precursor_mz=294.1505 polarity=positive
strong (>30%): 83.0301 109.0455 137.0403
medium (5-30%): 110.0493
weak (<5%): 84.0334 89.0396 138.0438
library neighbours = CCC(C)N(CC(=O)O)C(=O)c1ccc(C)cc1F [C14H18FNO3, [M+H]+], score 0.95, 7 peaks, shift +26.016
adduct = [M+H]+
candidate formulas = C16H20FNO3 (+1.7 ppm), C13H21F2NO4 (-2.2 ppm), C14H22F3NS (+2.4 ppm), C14H20ClN5 (+8.5 ppm), C13H24FNO3S (-9.8 ppm); 18 CHNOPSFCl formulas within 10 ppm
formula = C16H20FNO3
diagnostic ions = 109.0455 = fluorobenzyl
smiles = Cc1ccc(C(=O)N2CCCC(CC(=O)O)CC2)c(F)c1
instrument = Bruker timsTOF Pro 2
collision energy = 60 eV
ccs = 166.3
